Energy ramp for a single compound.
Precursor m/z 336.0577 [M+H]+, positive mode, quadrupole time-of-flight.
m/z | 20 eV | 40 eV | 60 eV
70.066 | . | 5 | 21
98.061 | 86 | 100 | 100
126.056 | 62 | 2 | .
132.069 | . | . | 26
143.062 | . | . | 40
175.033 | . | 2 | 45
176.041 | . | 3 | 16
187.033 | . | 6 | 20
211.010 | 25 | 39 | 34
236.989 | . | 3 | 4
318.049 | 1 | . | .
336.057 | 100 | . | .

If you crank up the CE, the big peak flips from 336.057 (C15H15ClN3O2S+) to 98.061 (C5H8NO+).
Formula	C15H14ClN3O2S
Smiles	O=C(CN1CCCC1=O)Nc1cccnc1-c1ccc(Cl)s1
